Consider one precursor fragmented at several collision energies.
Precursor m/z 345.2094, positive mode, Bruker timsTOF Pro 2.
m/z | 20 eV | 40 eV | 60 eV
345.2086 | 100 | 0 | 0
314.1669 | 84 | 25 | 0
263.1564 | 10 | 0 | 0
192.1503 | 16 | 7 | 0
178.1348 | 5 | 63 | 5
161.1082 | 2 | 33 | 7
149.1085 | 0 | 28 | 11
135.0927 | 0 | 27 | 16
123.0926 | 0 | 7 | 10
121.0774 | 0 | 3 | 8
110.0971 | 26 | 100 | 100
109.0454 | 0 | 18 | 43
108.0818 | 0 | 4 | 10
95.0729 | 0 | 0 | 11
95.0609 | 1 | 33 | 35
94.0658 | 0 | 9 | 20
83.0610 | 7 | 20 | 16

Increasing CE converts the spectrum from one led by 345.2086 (C19H26FN4O+) to one led by 110.0971 (C7H12N+).
Question: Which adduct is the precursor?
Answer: [M+H]+
Question: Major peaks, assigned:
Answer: 314.1669 C18H21FN3O+, 110.0971 C7H12N+, 109.0454 C7H6F+, 95.0609 C5H7N2+, 83.0610 C4H7N2+
Question: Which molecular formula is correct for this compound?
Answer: C19H25FN4O
Question: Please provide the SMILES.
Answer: CN1CCCC(CNC(=O)Cc2ccccc2F)C1c1cncn1C
Question: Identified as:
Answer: 2-(2-fluorophenyl)-N-{[(2R,3S)-1-methyl-2-(1-methyl-1H-imidazol-5-yl)piperidin-3-yl]methyl}acetamide
